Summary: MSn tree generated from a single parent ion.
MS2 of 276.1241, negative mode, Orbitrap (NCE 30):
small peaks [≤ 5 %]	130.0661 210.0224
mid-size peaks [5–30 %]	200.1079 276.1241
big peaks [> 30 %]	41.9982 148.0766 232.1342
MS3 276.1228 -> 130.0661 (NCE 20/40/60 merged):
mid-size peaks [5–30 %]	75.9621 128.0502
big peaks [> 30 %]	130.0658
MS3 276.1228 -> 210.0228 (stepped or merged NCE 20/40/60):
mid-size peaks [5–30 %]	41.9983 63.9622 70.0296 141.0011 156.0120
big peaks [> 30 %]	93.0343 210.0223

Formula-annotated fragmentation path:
C15H18NO4- -(C6H10O4)-> C9H8N-
ADDUCT	[M-H]-
FORMULA	C15H19NO4
SMILES	CCc1ccccc1C(=O)N1CCC(OC)(C(=O)O)C1
